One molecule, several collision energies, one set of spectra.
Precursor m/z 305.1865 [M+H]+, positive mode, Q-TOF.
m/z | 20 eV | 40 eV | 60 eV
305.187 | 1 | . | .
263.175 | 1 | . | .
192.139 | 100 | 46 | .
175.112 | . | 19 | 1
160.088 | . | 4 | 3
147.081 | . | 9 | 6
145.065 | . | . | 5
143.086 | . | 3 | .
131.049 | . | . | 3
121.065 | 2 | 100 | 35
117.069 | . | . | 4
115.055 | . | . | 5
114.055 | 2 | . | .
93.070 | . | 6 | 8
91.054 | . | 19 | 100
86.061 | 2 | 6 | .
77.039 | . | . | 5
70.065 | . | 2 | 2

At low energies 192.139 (C12H18NO+) dominates the spectrum; 91.054 (C7H7+) does so at high energies.
{"fragments": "192.139 C12H18NO+, 175.112 C12H15O+, 121.065 C8H9O+, 91.054 C7H7+", "formula": "C17H24N2O3", "smiles": "O=C(C)NC(C)C(=O)N1CCCC1Cc1ccccc1OC", "name": "N-(1-{2-[(2-methoxyphenyl)methyl]pyrrolidin-1-yl}-1-oxopropan-2-yl)acetamide"}
